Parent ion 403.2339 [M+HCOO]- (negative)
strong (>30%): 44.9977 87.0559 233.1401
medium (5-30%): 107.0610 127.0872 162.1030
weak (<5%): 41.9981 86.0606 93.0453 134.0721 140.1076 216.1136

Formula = C20H30N4O2
Fragments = 233.1401 C12H17N4O-, 162.1030 C9H12N3-, 127.0872 C6H11N2O-, 107.0610 C6H7N2-, 93.0453 C5H5N2-, 87.0559 C3H7N2O-
Groups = amide; pyridine; pyrrolidine
Smiles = CC(NC(=O)CC1CCCCC1)C(=O)NC1CCN(c2ccccn2)C1
Instrument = Orbitrap ID-X
Collision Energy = 60% (normalized)
